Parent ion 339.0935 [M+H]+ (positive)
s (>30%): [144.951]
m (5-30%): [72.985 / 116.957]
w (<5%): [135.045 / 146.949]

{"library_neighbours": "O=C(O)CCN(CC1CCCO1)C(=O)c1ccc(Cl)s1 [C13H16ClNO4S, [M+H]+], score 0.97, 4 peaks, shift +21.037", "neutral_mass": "338.0856", "formula": "C16H19ClN2O2S", "rdbe": "8", "smiles": "COc1ccc(C(CNC(=O)c2ccc(Cl)s2)N(C)C)cc1", "instrument": "Bruker timsTOF Pro 2", "collision_energy": "60 eV", "ccs": "180.1"}
